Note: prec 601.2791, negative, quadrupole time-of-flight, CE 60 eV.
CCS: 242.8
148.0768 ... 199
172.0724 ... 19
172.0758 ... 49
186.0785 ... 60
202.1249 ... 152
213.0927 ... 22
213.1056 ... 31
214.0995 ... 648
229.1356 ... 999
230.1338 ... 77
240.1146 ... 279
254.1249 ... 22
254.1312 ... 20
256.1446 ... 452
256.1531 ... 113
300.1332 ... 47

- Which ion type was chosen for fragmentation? [2M-H]-
- Composition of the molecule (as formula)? C16H19N3O3
- Give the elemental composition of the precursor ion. C32H37N6O6-
- Groups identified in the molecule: carboxylic acid, amide, benzene ring, pyrazole
- Molecular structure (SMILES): Cc1cc(C)cc(C(=O)Nc2cnn(C(C)(C)C(=O)O)c2)c1
- Annotated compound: 2-[4-(3,5-dimethylbenzamido)-1H-pyrazol-1-yl]-2-methylpropanoic acid
